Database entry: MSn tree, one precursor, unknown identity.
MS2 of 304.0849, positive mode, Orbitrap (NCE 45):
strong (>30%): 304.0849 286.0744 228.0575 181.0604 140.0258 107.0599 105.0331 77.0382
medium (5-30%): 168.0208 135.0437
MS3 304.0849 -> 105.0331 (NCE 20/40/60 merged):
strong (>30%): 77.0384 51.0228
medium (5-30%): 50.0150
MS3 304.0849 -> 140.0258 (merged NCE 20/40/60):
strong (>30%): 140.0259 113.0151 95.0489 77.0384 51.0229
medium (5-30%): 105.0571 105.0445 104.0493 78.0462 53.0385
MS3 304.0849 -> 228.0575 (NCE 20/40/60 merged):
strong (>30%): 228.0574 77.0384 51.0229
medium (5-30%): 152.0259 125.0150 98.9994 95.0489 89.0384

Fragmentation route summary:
C15H15ClN3O2+ -(C8H8N2O2)-> C7H7ClN+
adduct	[M+H]+
formula	C15H14ClN3O2
smiles	Cc1ccc(NC(=O)c2cc3c(nn2)CCOC3)c(Cl)c1
